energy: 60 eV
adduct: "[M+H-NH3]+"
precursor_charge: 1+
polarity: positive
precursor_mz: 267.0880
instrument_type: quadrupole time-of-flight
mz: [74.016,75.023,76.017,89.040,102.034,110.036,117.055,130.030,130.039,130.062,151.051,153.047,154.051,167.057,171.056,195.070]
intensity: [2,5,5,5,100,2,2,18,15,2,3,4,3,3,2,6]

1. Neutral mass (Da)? 283.1069
2. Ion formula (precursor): C14H11N4O2+
3. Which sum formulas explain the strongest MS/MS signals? 130.039 C7H4N3+; 130.030 C8H4NO+; 102.034 C7H4N+
4. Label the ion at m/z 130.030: C8H4NO+
5. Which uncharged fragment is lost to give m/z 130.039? C7H7NO2
6. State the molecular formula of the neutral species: C14H13N5O2
7. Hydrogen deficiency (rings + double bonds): 11
8. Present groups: amide; nitrile; benzene ring; pyrazole
9. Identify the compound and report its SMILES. N#Cc1ccc(C(=O)Nc2ccn(CCC(N)=O)n2)cc1
